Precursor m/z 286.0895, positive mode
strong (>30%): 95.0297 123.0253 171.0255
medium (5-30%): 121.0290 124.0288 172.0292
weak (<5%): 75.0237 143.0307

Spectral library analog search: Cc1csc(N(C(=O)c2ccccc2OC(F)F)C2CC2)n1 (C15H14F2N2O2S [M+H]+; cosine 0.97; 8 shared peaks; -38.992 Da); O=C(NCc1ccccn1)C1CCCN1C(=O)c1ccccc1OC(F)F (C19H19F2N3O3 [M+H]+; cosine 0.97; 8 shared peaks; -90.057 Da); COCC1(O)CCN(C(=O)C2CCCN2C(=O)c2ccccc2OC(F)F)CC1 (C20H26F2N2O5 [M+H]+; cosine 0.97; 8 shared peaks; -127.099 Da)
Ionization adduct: [M+H]+
Formula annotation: C13H13F2NO4
Proposed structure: O=C(NCC1(C(=O)O)CC1)c1ccccc1OC(F)F
Instrument: Bruker timsTOF Pro 2
CE: 40 eV
CCS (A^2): 157.1
